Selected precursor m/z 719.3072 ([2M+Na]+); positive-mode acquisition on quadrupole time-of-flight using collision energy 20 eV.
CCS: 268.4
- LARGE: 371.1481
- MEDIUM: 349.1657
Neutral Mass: 348.1586
Formula: C20H20N4O2
